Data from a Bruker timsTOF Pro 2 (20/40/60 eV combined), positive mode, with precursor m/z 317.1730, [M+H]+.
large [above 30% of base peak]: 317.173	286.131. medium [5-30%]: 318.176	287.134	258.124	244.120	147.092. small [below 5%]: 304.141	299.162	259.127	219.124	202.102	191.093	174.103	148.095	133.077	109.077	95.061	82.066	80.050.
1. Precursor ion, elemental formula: C15H21N6O2+
2. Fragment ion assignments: 286.131 C14H16N5O2+; 244.120 C12H14N5O+; 174.103 C10H12N3+; 147.092 C9H11N2+
3. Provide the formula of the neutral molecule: C15H20N6O2
4. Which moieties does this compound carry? amide, aniline nitrogen, piperidine
5. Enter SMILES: CCc1nc(C2CCCN(c3ccc(C(=O)NC)nn3)C2)no1
6. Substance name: 6-[3-(5-ethyl-1,2,4-oxadiazol-3-yl)piperidin-1-yl]-N-methylpyridazine-3-carboxamide
